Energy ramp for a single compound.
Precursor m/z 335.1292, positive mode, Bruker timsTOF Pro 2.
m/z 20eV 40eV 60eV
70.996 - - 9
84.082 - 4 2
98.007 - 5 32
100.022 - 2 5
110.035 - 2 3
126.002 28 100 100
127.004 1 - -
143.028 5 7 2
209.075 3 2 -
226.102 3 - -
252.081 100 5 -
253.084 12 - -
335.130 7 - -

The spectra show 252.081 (C11H14N3O2S+) as the strongest signal at low energy, with 126.002 (C5H4NOS+) taking its place at high energy.
Adduct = [M+H]+
Fragments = 252.081 C11H14N3O2S+; 126.002 C5H4NOS+; 98.007 C4H4NS+
Formula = C14H18N6O2S
Smiles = [nH]1cc(NC(=O)N2CCC(NC(=O)c3scnc3C)CC2)cn1
